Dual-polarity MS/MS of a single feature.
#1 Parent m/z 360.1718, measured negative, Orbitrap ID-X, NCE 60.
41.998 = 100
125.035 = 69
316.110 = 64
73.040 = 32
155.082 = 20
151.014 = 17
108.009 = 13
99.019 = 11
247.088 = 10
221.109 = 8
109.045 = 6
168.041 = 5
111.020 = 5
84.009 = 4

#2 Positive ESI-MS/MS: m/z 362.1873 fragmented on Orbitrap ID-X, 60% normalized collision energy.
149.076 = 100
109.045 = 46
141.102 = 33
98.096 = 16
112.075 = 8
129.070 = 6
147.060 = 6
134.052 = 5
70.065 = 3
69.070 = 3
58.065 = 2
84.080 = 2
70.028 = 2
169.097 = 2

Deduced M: 361.1791 from 360.1718 as [M-H]-, 361.1800 from 362.1873 as [M+H]+.
Q: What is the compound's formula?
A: C19H24FN3O3
Q: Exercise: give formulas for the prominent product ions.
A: from the [M+H]+ precursor, 149.076 C10H10F+; 141.102 C7H13N2O+; 112.075 C6H10NO+; 109.045 C7H6F+; 98.096 C6H12N+
Q: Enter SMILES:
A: CCC1(CC)NC(=O)N(CC(=O)NC2CCCc3ccc(F)cc32)C1=O
